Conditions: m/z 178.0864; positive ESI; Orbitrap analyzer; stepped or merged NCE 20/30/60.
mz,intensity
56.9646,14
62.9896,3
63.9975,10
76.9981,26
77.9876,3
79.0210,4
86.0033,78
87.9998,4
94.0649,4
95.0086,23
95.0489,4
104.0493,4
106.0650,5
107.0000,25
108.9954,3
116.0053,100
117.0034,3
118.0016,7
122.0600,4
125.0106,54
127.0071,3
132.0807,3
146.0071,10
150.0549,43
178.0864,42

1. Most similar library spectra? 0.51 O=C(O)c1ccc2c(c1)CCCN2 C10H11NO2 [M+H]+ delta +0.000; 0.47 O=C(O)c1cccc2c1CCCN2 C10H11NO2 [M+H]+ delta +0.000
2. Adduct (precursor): [M+H-H2O]+
3. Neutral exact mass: 195.0895
4. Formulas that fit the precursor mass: C10H13NO3 (+0.7 ppm), C8H15F2NS (+1.9 ppm)
5. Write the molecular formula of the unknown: C10H13NO3
6. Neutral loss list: C2H4 (ethylene) to 150.0549
7. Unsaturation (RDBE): 5
8. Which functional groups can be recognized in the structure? carboxylic acid; tertiary amine; pyrrolidine; furan
9. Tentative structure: C(=O)(O)c1ccc(CN2CCCC2)o1
